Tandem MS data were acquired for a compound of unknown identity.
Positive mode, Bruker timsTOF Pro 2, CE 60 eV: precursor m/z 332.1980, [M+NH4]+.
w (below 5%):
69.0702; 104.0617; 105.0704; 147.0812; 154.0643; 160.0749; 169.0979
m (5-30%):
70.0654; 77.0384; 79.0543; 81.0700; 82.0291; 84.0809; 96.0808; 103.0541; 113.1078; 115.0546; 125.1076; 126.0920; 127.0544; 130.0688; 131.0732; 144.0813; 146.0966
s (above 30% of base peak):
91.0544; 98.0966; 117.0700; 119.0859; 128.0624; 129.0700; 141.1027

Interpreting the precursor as [M+NH4]+ gives M = 332.1980 - 18.0338, i.e. 314.1642 Da.
Even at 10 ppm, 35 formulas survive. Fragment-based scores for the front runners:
C18H22N2O3 +3.6 ppm, 96%
C16H19FN6 -4.3 ppm, 87%
C12H23N6O2P +6.9 ppm, 78%
C13H20F2N6O -7.9 ppm, 80%
C23H22O -9.2 ppm, 88%
C23H22O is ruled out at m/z 141.1027, a fragment that C18H22N2O3 explains as C7H13N2O+.
The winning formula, C18H22N2O3, shows a +3.6 ppm deviation and RDBE 9.
Explained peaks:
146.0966 C10H12N+, loss of C8H14N2O3
141.1027 C7H13N2O+, loss of C11H13NO2
129.0700 C10H9+, loss of C8H17N3O3
128.0624 C10H8+, loss of C8H18N3O3
119.0859 C9H11+, loss of C9H15N3O3
117.0700 C9H9+, loss of C9H17N3O3
98.0966 C6H12N+, loss of C12H14N2O3
91.0544 C7H7+, loss of C11H19N3O3; benzyl/tropylium
81.0700 C6H9+, loss of C12H17N3O3
The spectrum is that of (4aR,7aS)-1-(3-cyclopropyl-4-methoxybenzoyl)-octahydro-1H-pyrrolo[3,4-b]pyridin-5-one, C18H22N2O3, SMILES COc1ccc(C(=O)N2CCCC3C(=O)NCC32)cc1C1CC1.
